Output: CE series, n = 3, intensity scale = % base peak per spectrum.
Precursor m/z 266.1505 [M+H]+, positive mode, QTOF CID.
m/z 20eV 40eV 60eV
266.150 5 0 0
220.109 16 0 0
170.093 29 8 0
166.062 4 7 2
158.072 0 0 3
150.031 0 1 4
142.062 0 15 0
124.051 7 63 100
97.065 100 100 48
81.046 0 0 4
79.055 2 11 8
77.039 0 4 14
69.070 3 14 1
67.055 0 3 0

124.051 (C5H6N3O+) becomes the base peak at high energy, while 97.065 (C6H9O+) holds that role at low energy.
{"fragments": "220.109 C11H14N3O2+, 170.093 C7H12N3O2+, 142.062 C5H8N3O2+, 124.051 C5H6N3O+, 97.065 C6H9O+, 79.055 C6H7+, 77.039 C6H5+, 69.070 C5H9+", "formula": "C13H19N3O3", "smiles": "O=C(OCC)c1cn(C)nc1NC(=O)C1CC1(C)C"}
